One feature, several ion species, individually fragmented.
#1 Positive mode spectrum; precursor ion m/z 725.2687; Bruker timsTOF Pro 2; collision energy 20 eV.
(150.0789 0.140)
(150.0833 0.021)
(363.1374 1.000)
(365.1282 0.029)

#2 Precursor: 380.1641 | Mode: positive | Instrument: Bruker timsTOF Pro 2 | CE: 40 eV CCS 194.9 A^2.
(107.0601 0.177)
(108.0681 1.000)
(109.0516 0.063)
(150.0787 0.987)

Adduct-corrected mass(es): 362.1307 from 725.2687 as [2M+H]+; 362.1303 from 380.1641 as [M+NH4]+.
1. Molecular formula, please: C18H22N2O4S
2. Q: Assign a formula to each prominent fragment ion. from the [M+NH4]+ precursor, 150.0787 C8H10N2O+; 108.0681 C6H8N2+; 107.0601 C6H7N2+
3. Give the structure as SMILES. COc1ccc(C(C)C)cc1S(=O)(=O)Nc1ccc(NC(C)=O)cc1
